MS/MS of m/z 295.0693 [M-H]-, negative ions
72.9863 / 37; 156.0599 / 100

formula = C12H16N4OS2
fragments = 156.0599 C6H10N3S-
smiles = CC(C)(C)c1nnc(NC(=O)NCc2cccs2)s1
instrument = Bruker timsTOF Pro 2
collision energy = 40 eV
ccs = 254.6
